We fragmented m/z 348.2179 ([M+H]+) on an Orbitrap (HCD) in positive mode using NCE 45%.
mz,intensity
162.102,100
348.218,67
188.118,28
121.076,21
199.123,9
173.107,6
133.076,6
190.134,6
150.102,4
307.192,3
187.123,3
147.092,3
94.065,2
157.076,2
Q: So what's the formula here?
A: C21H25N5
Q: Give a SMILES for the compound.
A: Cc1nc2c(c(N3CC(n4c(C(C)C)nc5ccccc54)C3)n1)CCC2
